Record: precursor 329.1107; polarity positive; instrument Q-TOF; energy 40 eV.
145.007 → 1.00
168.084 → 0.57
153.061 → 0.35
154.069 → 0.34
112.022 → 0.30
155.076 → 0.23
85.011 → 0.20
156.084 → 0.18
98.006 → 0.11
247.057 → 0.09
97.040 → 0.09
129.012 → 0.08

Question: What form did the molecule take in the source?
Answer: [M+H]+
Question: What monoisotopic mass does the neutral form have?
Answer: 328.1028
Question: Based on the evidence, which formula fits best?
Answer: C13H20N4O2S2
Question: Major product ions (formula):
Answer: 168.084 C9H14NS+; 156.084 C8H14NS+; 155.076 C8H13NS+; 154.069 C8H12NS+; 153.061 C8H11NS+; 145.007 C4H5N2O2S+; 112.022 C5H6NS+; 98.006 C4H4NS+
Question: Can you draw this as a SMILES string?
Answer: Cn1cc(S(=O)(=O)NCCc2csc(C(C)(C)C)n2)cn1
Question: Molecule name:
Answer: N-[2-(2-tert-butyl-1,3-thiazol-4-yl)ethyl]-1-methyl-1H-pyrazole-4-sulfonamide
